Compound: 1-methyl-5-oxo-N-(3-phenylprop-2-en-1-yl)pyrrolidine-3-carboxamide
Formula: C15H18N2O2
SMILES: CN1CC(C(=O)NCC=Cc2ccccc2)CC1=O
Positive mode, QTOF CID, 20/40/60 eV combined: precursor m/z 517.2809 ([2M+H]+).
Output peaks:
91.0538=0.02
98.0607=0.02
115.0545=0.06
117.0702=1.00
126.0559=0.05
155.0817=0.12
259.1450=0.82
